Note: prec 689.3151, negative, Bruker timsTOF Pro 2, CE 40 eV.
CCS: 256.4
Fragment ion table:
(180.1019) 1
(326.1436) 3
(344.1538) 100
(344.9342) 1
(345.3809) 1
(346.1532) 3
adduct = [2M-H]-
formula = C16H27NO5S
precursor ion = C32H53N2O10S2-
smiles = CS(=O)(=O)CC1CCCN1C(=O)CC1(CC(=O)O)CCCCC1
